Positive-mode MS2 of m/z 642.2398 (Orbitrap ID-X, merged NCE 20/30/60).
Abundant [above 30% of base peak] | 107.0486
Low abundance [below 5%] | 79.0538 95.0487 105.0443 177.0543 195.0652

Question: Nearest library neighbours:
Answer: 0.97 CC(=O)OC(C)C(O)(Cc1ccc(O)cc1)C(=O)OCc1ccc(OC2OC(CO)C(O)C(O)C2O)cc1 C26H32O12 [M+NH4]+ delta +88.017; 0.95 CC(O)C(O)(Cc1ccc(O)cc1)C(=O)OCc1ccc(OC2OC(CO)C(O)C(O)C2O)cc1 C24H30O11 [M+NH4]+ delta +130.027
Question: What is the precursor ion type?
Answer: [M+NH4]+
Question: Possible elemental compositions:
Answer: C29H36O15 (+0.9 ppm), C30H38Cl2F4O5 (+4.4 ppm), C35H39ClFO3PS (+4.8 ppm); 469 CHNOPSFCl formulas within 5 ppm
Question: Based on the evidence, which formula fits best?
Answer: C29H36O15
Question: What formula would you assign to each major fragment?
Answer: 107.0486 C7H7O+
Question: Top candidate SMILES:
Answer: COc1cc(C=CC(=O)OCc2ccc(OC3OC(CO)C(O)C(O)C3O)cc2)ccc1OC1OC(CO)C(O)C(O)C1O
Question: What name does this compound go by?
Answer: Bletilloside A
